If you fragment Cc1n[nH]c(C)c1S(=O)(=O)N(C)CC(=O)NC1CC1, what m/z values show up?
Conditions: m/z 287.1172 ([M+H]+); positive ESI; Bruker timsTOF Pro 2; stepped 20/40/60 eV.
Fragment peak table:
strong (>30%): 202.0651 159.0229
medium (5-30%): 161.0196 129.1024
weak (<5%): 204.0617 191.0492 177.0328 111.0559 97.0760 95.0608 84.0811
CCS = 163.3
